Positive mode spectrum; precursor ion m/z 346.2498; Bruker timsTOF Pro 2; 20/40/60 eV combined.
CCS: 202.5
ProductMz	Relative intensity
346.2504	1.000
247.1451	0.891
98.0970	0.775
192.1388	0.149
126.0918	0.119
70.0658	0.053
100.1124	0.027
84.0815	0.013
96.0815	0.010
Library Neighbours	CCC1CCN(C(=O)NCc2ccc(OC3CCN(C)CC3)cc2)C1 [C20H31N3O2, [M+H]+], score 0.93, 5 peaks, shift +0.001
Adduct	[M+H]+
Formula	C20H31N3O2
Groups	tertiary amine, urea, benzene ring, piperidine
Smiles	CC1CCCCN1C(=O)NCc1ccc(OC2CCN(C)CC2)cc1
